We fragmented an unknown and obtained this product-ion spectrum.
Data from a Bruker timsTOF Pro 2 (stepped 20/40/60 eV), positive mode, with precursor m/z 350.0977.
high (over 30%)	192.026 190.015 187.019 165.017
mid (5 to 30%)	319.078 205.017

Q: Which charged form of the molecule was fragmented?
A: [M+H]+
Q: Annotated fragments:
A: 319.078 C15H14FN3O2S+, 192.026 C10H7FNS+, 165.017 C9H6FS+
Q: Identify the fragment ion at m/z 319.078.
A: C15H14FN3O2S+
Q: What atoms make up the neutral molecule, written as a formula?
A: C16H16FN3O3S
Q: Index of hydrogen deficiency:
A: 10
Q: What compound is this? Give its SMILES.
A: COCc1c(C(=O)NC(C)c2nc(C)no2)sc2cccc(F)c12
